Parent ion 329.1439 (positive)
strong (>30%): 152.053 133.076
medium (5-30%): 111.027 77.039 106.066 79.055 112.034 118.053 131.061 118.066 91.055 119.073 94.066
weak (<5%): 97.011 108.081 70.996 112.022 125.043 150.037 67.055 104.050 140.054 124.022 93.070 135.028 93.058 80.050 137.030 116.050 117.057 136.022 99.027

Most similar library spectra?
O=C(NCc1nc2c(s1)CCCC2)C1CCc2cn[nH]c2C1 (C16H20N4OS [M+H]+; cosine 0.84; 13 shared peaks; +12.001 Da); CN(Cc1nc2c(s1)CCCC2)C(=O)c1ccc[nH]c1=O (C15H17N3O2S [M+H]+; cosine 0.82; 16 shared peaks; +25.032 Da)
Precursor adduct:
[M+H]+
What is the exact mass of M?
328.1358
Neutral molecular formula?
C17H20N4OS
Precursor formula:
C17H21N4OS+
Can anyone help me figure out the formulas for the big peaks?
152.053 C8H10NS+, 133.076 C8H9N2+, 106.066 C7H8N+
Going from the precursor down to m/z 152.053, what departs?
C9H11N3O
Structural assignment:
C1CCc2sc(CNC(=O)C3CCc4ncncc4C3)nc2C1
Instrument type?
Bruker timsTOF Pro 2
Which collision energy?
60 eV
Collision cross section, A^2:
171.0
